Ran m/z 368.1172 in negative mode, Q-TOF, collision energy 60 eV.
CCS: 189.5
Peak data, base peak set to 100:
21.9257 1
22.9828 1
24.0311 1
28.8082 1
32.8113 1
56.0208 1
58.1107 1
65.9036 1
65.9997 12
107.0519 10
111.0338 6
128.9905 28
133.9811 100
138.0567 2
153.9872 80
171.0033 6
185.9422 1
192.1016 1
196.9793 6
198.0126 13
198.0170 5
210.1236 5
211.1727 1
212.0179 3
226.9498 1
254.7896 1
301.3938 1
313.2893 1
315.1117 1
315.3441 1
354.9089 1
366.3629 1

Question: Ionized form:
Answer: [M-H]-
Question: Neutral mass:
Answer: 369.1255
Question: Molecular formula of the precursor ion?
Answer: C17H20ClFN3O3-
Question: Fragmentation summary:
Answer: 210.1236 C10H16N3O2-; 198.0126 C9H6ClFNO-; 171.0033 C8H5ClFO-; 153.9872 C7H2ClFN-; 128.9905 C6H3ClF-
Question: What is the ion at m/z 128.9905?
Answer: C6H3ClF-
Question: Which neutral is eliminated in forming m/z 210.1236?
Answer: C7H4ClFO
Question: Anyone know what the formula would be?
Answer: C17H21ClFN3O3
Question: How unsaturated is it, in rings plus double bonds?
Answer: 8
Question: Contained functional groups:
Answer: amide, lactam, tertiary amine, benzene ring, morpholine, aryl fluoride, aryl chloride
Question: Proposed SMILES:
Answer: O=C(NC1CC(=O)N(CCN2CCOCC2)C1)c1cc(F)cc(Cl)c1
